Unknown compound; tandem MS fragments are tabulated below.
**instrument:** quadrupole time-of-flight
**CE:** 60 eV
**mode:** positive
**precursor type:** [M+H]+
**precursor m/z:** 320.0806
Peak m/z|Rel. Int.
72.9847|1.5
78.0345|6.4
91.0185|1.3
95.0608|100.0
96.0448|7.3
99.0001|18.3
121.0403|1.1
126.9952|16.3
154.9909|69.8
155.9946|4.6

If [M+H]+ is correct, the neutral compound is 320.0806 - 1.0073 = 319.0733 Da.
Formula: C15H14ClN3O3, +3.0 ppm, RDBE 10 (one of 68 candidates at 10 ppm).
Main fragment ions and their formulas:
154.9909 C7H4ClO2+, loss of C8H11N3O
126.9952 C6H4ClO+, loss of C9H11N3O2
99.0001 C5H4Cl+, loss of C10H11N3O3
95.0608 C5H7N2+, loss of C10H8ClNO3
78.0345 C5H4N+, loss of C10H11ClN2O3
Annotation: O=C(CCNC(=O)c1ccc(O)c(Cl)c1)Nc1ccncc1, C15H14ClN3O3
